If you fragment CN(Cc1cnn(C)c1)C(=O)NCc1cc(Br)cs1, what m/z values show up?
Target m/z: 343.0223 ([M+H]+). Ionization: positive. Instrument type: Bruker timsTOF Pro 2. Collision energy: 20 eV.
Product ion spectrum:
strong (>30%): 95.0615 [C5H7N2+] 99.0557 [C4H7N2O+] 343.0216 [C12H16BrN4OS+]
medium (5-30%): 162.9228 [C4H4BrS+]
